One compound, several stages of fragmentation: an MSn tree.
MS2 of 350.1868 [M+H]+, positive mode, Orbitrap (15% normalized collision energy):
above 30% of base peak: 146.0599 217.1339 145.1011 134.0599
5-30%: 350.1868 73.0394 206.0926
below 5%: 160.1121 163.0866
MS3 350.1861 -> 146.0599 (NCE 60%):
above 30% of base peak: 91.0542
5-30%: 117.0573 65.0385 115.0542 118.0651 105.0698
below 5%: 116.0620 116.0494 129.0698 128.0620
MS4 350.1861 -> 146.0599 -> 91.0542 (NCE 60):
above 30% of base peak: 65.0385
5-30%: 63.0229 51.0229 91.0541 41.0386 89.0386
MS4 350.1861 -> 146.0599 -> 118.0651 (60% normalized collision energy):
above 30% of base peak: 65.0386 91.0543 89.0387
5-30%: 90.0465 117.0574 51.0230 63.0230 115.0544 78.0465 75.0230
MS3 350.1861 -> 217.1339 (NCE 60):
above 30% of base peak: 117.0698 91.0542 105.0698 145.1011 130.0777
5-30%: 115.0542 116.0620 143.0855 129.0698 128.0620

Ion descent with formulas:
C21H24N3O2+ -(C12H16N2O)-> C9H8NO+ -(C2HNO)-> C7H7+
C21H24N3O2+ -(C12H16N2O)-> C9H8NO+ -(CO)-> C8H8N+
C21H24N3O2+ -(C8H7NO)-> C13H17N2O+
{"formula": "C21H23N3O2", "smiles": "O=C1Cc2cc(CNC(=O)NC3CCCCc4ccccc43)ccc2N1"}
